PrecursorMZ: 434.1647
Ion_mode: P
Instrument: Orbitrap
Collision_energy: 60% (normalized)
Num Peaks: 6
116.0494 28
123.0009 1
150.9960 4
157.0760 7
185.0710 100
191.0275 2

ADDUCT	[M+H]+
NEUTRAL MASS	433.1572
PRECURSOR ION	C23H24N5O2S+
FRAGMENTS	185.0710 C11H9N2O+, 157.0760 C10H9N2+, 150.9960 C6H3N2OS+
FORMULA	C23H23N5O2S
RDBE	15
GROUPS	amide; benzene ring; piperidine; thiophene; pyrazole
SMILES	Cn1nc(-c2ccccc2)cc1C(=O)N1CCCC(Cc2nc(-c3ccsc3)no2)C1
